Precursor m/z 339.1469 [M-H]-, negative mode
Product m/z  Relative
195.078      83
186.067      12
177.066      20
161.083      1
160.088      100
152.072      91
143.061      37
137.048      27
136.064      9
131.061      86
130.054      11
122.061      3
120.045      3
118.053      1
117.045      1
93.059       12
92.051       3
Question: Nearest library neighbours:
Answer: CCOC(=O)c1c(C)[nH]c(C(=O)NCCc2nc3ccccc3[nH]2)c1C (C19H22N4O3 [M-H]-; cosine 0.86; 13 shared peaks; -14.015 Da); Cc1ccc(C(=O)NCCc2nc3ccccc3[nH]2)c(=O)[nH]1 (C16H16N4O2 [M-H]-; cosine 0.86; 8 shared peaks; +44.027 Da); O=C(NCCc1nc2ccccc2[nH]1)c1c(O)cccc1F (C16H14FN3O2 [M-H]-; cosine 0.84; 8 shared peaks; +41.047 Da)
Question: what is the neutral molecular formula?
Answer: C18H20N4O3
Question: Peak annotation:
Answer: 160.088 C9H10N3-, 152.072 C8H10NO2-, 131.061 C8H7N2-
Question: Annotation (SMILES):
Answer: Cc1c(C(=O)NCCc2nc3ccccc3[nH]2)[nH]c(C)c1C(=O)OC
Question: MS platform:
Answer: Bruker timsTOF Pro 2
Question: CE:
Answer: 40 eV
Question: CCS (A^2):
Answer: 183.8
